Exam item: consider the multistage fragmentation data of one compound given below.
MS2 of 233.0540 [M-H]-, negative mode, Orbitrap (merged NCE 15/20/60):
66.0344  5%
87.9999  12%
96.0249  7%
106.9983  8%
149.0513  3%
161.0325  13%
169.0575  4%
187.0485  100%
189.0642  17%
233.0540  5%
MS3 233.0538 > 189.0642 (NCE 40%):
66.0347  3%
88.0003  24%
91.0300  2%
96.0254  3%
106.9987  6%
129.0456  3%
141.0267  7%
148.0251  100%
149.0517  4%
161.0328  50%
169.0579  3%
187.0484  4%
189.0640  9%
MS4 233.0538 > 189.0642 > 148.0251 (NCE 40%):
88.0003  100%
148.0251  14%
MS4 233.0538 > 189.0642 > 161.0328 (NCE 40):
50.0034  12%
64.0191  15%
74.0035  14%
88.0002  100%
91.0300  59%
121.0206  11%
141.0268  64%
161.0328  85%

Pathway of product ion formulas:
C9H8F3N2O2- -(CO2)-> C8H8F3N2- -(C3H5)-> C5H3F3N2-
C9H8F3N2O2- -(CO2)-> C8H8F3N2- -(C2H4)-> C6H4F3N2-
1. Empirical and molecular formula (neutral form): C9H9F3N2O2
2. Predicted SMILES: O=C(O)c1c(C(F)(F)F)nc2n1CCCC2
